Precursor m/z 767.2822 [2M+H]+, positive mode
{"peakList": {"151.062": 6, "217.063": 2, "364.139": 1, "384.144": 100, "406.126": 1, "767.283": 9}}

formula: C17H17F4N5O
rdbe: 10
instrument: Bruker timsTOF Pro 2
collision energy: 20/40/60 eV combined
ccs: 256.0
